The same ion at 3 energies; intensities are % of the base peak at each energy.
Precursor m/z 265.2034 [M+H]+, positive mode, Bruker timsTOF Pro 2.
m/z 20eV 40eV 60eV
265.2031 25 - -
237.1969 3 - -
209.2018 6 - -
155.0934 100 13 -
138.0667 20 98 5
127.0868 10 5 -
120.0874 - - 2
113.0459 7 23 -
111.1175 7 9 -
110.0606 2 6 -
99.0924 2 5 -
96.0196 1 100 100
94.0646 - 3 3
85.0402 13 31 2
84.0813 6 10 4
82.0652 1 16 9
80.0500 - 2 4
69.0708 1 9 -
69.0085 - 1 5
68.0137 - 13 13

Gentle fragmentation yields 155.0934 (C6H11N4O+) as the main ion, while stronger fragmentation makes 96.0196 (C3H2N3O+) the main ion.
1. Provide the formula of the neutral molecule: C14H24N4O
2. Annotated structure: n1(C(C)C)cc(C(=O)NC2CCCC(C)(C)C2)nn1
